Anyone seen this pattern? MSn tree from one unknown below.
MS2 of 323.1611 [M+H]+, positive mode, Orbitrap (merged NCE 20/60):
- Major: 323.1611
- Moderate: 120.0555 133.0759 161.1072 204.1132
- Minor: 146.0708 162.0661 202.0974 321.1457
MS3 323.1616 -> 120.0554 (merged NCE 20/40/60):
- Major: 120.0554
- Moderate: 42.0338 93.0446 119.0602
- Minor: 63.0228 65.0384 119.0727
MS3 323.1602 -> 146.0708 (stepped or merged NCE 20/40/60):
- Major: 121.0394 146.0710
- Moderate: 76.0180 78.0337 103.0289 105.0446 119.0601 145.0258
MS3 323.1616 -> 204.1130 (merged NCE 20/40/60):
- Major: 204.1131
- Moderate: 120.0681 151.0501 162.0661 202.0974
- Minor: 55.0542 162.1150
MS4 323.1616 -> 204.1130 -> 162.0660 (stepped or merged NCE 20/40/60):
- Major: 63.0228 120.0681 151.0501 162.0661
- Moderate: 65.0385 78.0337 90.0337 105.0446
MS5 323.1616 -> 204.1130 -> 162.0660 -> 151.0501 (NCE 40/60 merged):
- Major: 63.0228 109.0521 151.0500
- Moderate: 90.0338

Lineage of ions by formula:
C17H19N6O+ -(C11H13N3O)-> C6H6N3+
C17H19N6O+ -(C9H11N3O)-> C8H8N3+
C17H19N6O+ -(C6H5N3)-> C11H14N3O+ -(C3H6)-> C8H8N3O+
- Candidate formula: C17H18N6O
- Proposed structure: c1cnc2ccc(C(=O)NCc3ccnc(N4CCCC4)c3)nn12
